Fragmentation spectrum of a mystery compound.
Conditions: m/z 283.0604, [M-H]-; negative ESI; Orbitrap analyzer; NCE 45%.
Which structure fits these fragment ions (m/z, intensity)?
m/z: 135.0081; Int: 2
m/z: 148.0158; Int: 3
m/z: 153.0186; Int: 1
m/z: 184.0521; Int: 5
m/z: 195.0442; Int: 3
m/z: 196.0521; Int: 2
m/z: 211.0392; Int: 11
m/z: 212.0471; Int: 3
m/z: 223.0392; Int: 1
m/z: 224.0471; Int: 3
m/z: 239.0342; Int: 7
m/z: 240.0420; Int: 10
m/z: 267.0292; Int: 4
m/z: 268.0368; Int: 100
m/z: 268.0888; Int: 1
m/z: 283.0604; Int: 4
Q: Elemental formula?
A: C16H12O5
Q: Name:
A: 3'-Methoxydaidzein
Q: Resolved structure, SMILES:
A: c1c(O)ccc2c(=O)c(-c3ccc(O)c(OC)c3)coc12
